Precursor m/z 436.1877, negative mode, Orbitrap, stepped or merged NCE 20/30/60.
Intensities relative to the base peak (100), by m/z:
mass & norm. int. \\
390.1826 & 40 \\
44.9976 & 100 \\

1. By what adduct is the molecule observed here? [M+HCOO]-
2. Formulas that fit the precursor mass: C23H25N3O3 (-0.2 ppm), C17H30ClF4NO2 (-1.6 ppm), C18H28F3N3OS (-2.6 ppm); 38 CHNOPSFCl formulas within 5 ppm
3. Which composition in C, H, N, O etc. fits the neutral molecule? C23H25N3O3
4. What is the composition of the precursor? C24H26N3O5-
5. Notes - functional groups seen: ester; urea; benzene ring; indole
6. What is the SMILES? CCOC(=O)Cc1ccc(NC(=O)N2CCc3cn(C)c4cccc(c34)C2)cc1
7. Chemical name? ETHYL 2-(4-{[(1-METHYL-1,3,4,6-TETRAHYDRO-5H-AZEPINO[5,4,3-CD]INDOL-5-YL)CARBONYL]AMINO}PHENYL)ACETATE
